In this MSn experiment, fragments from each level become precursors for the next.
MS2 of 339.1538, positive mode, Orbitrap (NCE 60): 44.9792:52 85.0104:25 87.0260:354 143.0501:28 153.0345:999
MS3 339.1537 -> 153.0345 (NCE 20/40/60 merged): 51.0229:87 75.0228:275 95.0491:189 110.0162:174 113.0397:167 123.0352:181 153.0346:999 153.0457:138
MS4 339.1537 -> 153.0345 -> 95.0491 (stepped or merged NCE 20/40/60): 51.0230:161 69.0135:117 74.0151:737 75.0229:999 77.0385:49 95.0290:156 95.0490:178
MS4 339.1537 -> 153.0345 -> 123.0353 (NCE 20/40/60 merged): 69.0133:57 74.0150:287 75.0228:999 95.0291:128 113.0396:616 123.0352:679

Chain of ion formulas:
C17H24FN2O2S+ -(C9H18N2S)-> C8H6FO2+
Ion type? [M+H]+
Neutral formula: C17H23FN2O2S
Molecular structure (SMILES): COc1ccc(C(=O)N2CCCN(C3CCSC3)CC2)cc1F
